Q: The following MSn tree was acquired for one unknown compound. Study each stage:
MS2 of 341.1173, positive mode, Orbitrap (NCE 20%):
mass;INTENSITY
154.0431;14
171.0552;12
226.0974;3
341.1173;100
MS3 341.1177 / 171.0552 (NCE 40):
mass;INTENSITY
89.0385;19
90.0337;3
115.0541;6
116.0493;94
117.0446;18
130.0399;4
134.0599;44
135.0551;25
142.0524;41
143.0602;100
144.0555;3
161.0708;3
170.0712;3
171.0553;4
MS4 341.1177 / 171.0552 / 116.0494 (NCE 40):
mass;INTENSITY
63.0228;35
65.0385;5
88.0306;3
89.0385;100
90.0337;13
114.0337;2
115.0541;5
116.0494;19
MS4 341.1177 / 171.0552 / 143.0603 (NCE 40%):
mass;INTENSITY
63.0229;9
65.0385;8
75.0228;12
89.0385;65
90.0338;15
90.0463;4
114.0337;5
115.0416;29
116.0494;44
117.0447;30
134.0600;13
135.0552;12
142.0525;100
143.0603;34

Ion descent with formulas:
C16H17N6OS+, minus C6H10N4S gives C10H7N2O+, minus C2HNO gives C8H6N+
C16H17N6OS+, minus C6H10N4S gives C10H7N2O+, minus CO gives C9H7N2+
- So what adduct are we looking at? [M+H]+
- MolecularFormula: C16H16N6OS
- Enter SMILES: c1ccc(C(=O)NC2CN(c3nnc(C)s3)C2)cc1-n1cccn1
